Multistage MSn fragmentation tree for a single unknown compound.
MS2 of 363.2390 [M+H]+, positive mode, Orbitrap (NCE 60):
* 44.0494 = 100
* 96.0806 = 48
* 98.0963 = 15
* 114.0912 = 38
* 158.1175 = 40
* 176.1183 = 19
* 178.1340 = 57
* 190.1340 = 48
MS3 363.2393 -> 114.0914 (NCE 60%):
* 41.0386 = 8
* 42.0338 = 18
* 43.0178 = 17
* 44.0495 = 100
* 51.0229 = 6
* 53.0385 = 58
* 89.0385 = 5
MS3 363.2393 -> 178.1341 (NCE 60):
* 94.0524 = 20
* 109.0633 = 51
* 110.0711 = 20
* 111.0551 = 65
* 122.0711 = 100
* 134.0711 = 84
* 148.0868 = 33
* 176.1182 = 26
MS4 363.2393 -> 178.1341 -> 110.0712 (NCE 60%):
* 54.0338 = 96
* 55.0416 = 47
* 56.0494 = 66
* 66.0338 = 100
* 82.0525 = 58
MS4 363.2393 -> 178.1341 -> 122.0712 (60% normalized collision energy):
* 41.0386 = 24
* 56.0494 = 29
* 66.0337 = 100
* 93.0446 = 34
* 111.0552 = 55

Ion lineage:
C19H31N4O3+ -(C13H19N3O2)-> C6H12NO+
C19H31N4O3+ -(C9H15NO3)-> C10H16N3+ -(C4H8)-> C6H8N3+
1. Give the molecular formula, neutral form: C19H30N4O3
2. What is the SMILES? O=C(CN1CCC(OCCO)CC1)Nc1ccc(N2CCCCC2)nc1
